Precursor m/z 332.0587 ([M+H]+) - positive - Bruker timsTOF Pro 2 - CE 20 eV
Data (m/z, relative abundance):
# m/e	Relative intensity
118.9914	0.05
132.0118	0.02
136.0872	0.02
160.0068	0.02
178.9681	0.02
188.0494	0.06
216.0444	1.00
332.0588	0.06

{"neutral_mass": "331.0506", "formula": "C11H14ClN5O3S", "groups": "sulfonamide, pyrrolidine, pyrazole, aryl chloride", "smiles": "Cc1noc(C2CCN(S(=O)(=O)c3c(Cl)cnn3C)C2)n1"}
